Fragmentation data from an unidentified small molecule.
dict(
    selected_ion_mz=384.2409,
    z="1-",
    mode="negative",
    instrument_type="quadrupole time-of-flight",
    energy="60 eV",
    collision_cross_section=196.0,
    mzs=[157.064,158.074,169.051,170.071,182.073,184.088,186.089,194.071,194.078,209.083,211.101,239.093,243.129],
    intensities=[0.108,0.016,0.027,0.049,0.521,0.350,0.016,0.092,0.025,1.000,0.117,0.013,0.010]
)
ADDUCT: [M-H]-
FORMULA: C21H31N5O2
SMILES: [nH]1cc(-c2cccnc2)nc1C1CC(OC)CN1C(=O)C(CC)N(CC)CC
NAME: 2-(diethylamino)-1-{4-methoxy-2-[4-(pyridin-3-yl)-1H-imidazol-2-yl]pyrrolidin-1-yl}butan-1-one
